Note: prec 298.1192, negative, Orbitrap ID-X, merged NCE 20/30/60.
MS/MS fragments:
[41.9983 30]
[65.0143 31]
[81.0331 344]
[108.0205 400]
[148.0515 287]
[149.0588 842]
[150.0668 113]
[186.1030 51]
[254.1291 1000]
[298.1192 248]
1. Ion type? [M-H]-
2. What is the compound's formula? C16H17N3O3
3. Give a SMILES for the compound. c1ccccc1C(C)n1ccc(NC(=O)C2(C(=O)O)CC2)n1
